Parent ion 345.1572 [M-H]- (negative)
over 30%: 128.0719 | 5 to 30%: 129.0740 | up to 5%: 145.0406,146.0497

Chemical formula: C17H22N4O4
Determine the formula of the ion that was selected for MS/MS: C17H21N4O4-
Which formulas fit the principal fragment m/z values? 128.0719 C6H10NO2-
SMILES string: COc1ccc2c(c1)nc(CNC(=O)N1CCCC(C(=O)O)C1)n2C
Instrument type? Bruker timsTOF Pro 2
Energy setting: 60 eV
CCS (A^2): 197.6
